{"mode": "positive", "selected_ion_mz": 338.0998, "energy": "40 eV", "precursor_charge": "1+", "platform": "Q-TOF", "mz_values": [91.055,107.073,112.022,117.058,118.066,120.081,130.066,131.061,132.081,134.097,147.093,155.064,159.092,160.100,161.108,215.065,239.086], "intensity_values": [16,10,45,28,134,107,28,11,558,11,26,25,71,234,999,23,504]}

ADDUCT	[M+H]+
FORMULA	C15H19N3O2S2
SMILES	c1cccc2c1N(S(C)(=O)=O)CCN(CCc1ccns1)C2
